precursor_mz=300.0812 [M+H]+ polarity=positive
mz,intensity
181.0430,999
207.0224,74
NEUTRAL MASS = 299.0728
FORMULA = C15H13N3O2S
RDBE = 11
CLASS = Benzene and substituted derivatives / N-phenylureas
SMILES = COc1ccc2nc(NC(=O)Nc3ccccc3)sc2c1
NAME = Frentizole
INSTRUMENT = Orbitrap ID-X
COLLISION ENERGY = NCE 30%
